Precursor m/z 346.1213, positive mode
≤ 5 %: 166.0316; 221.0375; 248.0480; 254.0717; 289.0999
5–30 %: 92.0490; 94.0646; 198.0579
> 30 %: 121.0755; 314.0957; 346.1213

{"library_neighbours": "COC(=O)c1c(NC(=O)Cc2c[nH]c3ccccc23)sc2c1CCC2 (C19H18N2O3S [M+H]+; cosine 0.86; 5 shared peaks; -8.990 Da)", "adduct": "[M+H]+", "formula": "C17H19N3O3S", "fragments": "314.0957 C16H16N3O2S+; 198.0579 C9H12NO2S+; 121.0755 C7H9N2+", "rdbe": "10", "smiles": "COC(=O)c1c(NC(=O)CNCc2cccnc2)sc2c1CCC2", "instrument": "Orbitrap ID-X", "collision_energy": "20% (normalized)"}
